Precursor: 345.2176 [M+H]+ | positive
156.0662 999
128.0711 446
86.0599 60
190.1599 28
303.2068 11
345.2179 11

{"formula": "C20H28N2O3", "precursor_ion": "C20H29N2O3+", "groups": "amide, benzene ring, morpholine", "smiles": "CC(=O)N1CCOCC1C(=O)NCC1(Cc2ccccc2)CCCC1", "instrument": "Bruker timsTOF Pro 2", "collision_energy": "20 eV", "ccs": "177.5"}
